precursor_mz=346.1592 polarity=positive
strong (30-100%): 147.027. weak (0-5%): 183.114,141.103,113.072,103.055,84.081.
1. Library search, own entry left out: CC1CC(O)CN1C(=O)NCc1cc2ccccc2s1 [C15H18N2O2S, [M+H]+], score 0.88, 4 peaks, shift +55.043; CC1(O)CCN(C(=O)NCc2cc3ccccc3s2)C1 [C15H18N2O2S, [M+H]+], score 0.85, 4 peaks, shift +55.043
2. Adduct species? [M+H]+
3. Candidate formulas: C12H22F3N3O5 (+2.2 ppm), C18H23N3O2S (+2.4 ppm), C10H28ClN7S2 (-4.9 ppm); 58 CHNOPSFCl formulas within 10 ppm
4. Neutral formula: C18H23N3O2S
5. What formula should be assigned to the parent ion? C18H24N3O2S+
6. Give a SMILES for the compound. CC(=O)N(C)C1CCN(C(=O)NCc2csc3ccccc23)CC1
7. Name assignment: N-[(1-benzothiophen-3-yl)methyl]-4-(N-methylacetamido)piperidine-1-carboxamide
8. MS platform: Bruker timsTOF Pro 2
9. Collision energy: 20/40/60 eV combined
10. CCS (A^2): 179.8
